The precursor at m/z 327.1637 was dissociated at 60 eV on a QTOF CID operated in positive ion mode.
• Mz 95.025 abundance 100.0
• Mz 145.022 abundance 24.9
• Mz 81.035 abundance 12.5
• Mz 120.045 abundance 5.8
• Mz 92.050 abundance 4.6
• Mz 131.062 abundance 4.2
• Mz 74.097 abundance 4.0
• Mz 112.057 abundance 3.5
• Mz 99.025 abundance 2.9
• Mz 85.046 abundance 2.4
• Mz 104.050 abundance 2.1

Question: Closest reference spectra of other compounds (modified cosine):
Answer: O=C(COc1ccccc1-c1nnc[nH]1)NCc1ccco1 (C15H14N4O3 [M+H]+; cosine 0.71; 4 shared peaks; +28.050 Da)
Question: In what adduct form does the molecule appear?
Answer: [M+H]+
Question: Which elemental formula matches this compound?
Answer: C15H20F2N4O2
Question: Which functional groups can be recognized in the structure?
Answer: amide, tertiary amine, furan, pyrazole
Question: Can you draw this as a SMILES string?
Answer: CCN(CC)C(CNC(=O)c1ccnn1C(F)F)c1ccco1
